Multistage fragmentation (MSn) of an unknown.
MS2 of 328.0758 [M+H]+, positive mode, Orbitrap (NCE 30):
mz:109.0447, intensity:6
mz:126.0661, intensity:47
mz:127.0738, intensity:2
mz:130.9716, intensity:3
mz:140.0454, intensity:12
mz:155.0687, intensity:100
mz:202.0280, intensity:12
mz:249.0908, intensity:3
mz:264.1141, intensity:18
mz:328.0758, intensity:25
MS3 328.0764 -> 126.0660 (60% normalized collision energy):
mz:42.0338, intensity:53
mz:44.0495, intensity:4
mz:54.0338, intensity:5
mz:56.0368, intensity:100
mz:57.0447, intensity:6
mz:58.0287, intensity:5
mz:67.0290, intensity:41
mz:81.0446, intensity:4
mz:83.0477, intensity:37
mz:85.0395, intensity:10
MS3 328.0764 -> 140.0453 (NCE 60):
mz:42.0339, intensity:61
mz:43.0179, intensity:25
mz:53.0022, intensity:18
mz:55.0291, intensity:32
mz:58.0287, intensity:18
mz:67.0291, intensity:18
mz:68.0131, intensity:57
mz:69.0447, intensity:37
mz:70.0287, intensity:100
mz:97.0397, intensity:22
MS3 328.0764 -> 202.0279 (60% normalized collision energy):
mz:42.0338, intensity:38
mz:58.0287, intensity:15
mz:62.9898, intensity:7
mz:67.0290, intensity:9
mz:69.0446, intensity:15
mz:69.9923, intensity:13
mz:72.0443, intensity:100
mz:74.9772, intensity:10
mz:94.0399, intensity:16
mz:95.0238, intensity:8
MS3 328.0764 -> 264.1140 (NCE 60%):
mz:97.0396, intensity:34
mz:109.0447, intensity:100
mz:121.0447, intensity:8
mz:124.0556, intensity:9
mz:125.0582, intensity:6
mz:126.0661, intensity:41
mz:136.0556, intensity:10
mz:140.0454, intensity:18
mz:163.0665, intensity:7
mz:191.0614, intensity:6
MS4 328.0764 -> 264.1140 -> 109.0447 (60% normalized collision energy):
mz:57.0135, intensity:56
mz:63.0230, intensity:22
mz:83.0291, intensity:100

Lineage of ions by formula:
C13H15FN3O4S+ -(C8H7FO3S)-> C5H8N3O+
C13H15FN3O4S+ -(C8H9FO2S)-> C5H6N3O2+
C13H15FN3O4S+ -(C7H7FO)-> C6H8N3O3S+
formula: C13H14FN3O4S
smiles: c1(OC)nc(OC)ncc1NS(=O)(=O)Cc1ccccc1F
